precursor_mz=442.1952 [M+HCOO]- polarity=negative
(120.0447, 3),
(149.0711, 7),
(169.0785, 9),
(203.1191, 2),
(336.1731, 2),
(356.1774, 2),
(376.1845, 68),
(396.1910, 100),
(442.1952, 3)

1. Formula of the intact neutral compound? C20H26F3N3O2
2. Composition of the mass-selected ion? C21H27F3N3O4-
3. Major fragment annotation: 396.1910 C20H25F3N3O2-; 376.1845 C20H24F2N3O2-; 169.0785 C8H10FN2O-; 149.0711 C8H9N2O-
4. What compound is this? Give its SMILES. FC(F)(F)CN1CCCC(C(=O)NC2CCN(C(=O)c3ccccc3)CC2)C1
5. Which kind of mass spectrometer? Bruker timsTOF Pro 2
6. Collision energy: 20/40/60 eV combined
7. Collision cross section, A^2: 207.3
